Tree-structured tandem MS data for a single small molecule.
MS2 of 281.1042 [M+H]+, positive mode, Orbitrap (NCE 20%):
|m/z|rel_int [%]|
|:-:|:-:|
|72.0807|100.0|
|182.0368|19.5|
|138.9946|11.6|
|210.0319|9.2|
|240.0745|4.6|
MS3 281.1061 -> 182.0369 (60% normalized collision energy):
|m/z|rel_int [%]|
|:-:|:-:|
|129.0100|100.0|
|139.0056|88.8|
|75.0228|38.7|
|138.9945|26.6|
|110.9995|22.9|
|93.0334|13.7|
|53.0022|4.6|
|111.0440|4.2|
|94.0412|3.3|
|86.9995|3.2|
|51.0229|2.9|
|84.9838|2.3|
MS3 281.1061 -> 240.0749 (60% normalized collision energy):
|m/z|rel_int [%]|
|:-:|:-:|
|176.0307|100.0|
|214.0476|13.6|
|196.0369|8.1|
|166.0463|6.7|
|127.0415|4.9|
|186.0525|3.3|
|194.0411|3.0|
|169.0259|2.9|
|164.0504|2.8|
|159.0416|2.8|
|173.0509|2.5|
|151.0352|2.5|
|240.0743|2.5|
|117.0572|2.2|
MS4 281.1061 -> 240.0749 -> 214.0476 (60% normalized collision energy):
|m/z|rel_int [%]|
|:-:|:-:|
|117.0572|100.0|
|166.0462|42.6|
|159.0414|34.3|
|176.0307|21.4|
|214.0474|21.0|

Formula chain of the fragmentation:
C14H18ClN2O2+ -(C5H9NO)-> C9H9ClNO+
What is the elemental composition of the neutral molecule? C14H17ClN2O2. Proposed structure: CC(NC(=O)c1ccc(Cl)cc1)C(=O)N1CCCC1.
